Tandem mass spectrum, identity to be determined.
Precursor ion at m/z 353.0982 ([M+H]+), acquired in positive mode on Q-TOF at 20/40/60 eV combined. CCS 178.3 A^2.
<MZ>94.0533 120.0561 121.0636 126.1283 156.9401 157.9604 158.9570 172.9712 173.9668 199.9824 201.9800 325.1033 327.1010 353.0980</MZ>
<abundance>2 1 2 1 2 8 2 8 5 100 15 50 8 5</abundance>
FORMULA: C15H21BrN4O
SMILES: O=C1NCCN(c2ncc(Br)cn2)C1CC1CCCCC1
